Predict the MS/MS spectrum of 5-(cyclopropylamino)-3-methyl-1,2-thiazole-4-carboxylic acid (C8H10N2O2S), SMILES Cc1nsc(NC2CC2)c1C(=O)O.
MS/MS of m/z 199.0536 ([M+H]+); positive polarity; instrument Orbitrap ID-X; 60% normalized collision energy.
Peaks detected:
ABUNDANT (over 30%) at m/z 42.0338 [C2H4N+]; 44.9793; 73.0105; 153.0482 [C7H9N2S+].
LESS ABUNDANT (5 to 30%) at m/z 58.9949; 67.0415; 68.0494; 70.9949; 74.0058; 85.0106; 96.0444; 98.0059 [C4H4NS+]; 100.0215 [C4H6NS+]; 112.0216; 136.0217 [C7H6NS+].
LOW ABUNDANCE (up to 5%) at m/z 56.0494 [C3H6N+]; 80.0494; 119.0605; 126.0373; 153.0118 [C6H5N2OS+].
